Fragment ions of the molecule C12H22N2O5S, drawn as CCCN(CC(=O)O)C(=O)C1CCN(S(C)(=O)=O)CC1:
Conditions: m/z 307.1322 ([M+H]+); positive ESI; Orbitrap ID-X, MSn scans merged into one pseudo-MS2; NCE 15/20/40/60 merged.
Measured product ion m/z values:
72.0807 594 C4H10N+
84.0807 999 C5H10N+
108.0114 383 C2H6NO2S+
118.0863 772 C5H12NO2+
162.0584 883 C6H12NO2S+
190.0533 313 C7H12NO3S+
289.1221 213 C12H21N2O4S+
307.1325 265 C12H23N2O5S+
